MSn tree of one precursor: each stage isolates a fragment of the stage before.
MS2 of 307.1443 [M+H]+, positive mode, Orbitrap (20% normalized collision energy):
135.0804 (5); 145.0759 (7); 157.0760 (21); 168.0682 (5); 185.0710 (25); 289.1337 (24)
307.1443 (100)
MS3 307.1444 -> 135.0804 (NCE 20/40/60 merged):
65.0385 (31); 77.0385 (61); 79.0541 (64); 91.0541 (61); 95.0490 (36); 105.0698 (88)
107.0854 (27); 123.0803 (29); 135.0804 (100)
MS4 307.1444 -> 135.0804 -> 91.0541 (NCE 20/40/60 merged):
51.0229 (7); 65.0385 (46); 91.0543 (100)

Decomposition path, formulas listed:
C19H19N2O2+ -(C10H8N2O)-> C9H11O+ -(C2H4O)-> C7H7+
1. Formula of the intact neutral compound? C19H18N2O2
2. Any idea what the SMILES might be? Cc1cc(C)cc(OCC(=O)Nc2cccc3cccnc23)c1
